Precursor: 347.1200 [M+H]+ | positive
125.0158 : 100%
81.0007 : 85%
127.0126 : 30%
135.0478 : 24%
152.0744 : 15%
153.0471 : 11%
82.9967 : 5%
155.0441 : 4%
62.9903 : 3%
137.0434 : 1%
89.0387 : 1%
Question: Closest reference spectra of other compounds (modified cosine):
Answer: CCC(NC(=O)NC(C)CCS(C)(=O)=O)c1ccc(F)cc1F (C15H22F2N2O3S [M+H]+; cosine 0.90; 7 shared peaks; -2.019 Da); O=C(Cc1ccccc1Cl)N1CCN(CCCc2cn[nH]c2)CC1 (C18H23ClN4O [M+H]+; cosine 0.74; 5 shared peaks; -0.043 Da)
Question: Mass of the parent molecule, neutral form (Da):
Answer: 346.1118
Question: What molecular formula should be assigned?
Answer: C15H23ClN2O3S
Question: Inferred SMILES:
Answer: CCC(NC(=O)NC(C)CCS(C)(=O)=O)c1ccc(Cl)cc1
Question: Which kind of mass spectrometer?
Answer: Bruker timsTOF Pro 2
Question: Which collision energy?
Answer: 40 eV
Question: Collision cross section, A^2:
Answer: 179.5
